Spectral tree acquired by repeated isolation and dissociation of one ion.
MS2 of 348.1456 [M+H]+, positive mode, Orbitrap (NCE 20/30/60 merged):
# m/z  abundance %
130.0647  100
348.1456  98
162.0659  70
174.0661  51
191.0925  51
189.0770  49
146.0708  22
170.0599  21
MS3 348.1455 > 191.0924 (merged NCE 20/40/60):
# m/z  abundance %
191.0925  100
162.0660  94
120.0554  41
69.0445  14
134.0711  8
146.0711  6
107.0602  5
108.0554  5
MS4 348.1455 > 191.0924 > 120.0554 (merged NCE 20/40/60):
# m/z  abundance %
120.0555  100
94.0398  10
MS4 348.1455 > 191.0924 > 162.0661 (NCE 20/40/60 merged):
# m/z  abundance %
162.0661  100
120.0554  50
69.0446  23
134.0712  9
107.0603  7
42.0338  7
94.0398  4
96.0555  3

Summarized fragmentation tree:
C19H18N5O2+ -(C10H7NO)-> C9H11N4O+ -(C3H5NO)-> C6H6N3+
C19H18N5O2+ -(C10H7NO)-> C9H11N4O+ -(CH3N)-> C8H8N3O+
{"formula": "C19H17N5O2", "smiles": "O=C(Cc1c[nH]c2ccccc12)N1CCc2nc3cc[nH]n3c(=O)c2C1"}
